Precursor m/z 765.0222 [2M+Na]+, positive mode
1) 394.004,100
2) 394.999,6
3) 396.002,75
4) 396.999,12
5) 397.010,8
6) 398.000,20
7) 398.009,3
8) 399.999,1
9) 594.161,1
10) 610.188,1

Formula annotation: C16H15Cl2NO3S
Equivalents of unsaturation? 9
MS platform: Bruker timsTOF Pro 2
CE: 20 eV
